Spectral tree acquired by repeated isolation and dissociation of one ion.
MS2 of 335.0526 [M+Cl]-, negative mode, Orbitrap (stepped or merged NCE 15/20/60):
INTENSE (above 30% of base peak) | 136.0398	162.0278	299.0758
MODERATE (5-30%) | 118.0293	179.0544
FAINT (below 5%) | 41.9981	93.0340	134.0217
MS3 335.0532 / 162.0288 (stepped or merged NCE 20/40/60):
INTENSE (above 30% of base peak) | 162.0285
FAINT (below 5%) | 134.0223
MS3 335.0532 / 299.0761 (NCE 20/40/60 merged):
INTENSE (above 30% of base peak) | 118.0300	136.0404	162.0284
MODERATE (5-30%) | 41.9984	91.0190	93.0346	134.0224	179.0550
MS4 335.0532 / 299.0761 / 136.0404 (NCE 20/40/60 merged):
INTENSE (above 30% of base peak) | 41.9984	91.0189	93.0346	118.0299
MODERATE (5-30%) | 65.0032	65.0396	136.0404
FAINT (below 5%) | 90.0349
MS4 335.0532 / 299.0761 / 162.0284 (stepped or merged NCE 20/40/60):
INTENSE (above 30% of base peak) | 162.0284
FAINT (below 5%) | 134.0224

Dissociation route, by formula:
C12H11ClF3N4O2-, minus C7H8ClNO2 gives C5H3F3N3-
C12H11ClF3N4O2-, minus ClH gives C12H10F3N4O2-, minus C5H4F3N3 gives C7H6NO2-
C12H11ClF3N4O2-, minus ClH gives C12H10F3N4O2-, minus C7H7NO2 gives C5H3F3N3-
- State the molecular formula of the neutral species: C12H11F3N4O2
- Translate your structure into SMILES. CC(NC(=O)c1ccccc1O)c1nc(C(F)(F)F)n[nH]1
